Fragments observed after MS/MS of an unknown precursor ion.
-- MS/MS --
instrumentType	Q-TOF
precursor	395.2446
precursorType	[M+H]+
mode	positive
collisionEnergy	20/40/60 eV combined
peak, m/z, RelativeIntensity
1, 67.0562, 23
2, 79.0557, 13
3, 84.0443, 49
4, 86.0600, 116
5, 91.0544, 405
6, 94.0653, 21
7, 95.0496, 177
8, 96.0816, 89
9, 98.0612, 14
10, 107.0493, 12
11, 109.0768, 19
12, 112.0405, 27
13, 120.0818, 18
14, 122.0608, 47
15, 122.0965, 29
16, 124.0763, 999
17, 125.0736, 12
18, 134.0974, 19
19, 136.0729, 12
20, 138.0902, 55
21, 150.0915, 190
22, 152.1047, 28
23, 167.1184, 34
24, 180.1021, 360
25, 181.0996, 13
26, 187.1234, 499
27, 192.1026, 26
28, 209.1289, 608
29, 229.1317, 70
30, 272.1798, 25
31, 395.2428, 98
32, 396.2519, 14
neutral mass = 394.2369
fragments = 209.1289 C11H17N2O2+; 187.1234 C12H15N2+; 180.1021 C10H14NO2+; 150.0915 C9H12NO+; 124.0763 C7H10NO+; 95.0496 C6H7O+; 91.0544 C7H7+; 86.0600 C4H8NO+
diagnostic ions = 91.0544 = benzyl/tropylium
formula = C23H30N4O2
smiles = Cc1nn(Cc2ccccc2)c(C)c1C1COCCN1C(=O)C=C1CCNCC1
